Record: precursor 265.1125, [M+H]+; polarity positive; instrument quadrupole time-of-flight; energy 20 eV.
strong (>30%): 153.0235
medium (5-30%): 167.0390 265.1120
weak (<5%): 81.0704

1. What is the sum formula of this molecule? C12H16N4OS
2. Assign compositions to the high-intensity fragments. 167.0390 C6H7N4S+; 153.0235 C5H5N4S+; 81.0704 C6H9+
3. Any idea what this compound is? 8-({[1-(methoxymethyl)cyclobutyl]methyl}sulfanyl)-7H-purine
4. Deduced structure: COCC1(CSc2nc3ncncc3[nH]2)CCC1
